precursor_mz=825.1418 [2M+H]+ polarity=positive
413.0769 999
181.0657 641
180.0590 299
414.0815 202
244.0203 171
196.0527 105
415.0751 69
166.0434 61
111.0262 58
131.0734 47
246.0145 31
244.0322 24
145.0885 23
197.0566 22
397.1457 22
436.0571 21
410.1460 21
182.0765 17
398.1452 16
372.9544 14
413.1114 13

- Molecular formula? C18H21ClN2O3S2
- Inferred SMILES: CC(=O)NCCc1ccc(S(=O)(=O)N2CC(C)(C)c3c(Cl)cccc32)s1
- MS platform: Bruker timsTOF Pro 2
- CE: stepped 20/40/60 eV
- Collision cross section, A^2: 271.5
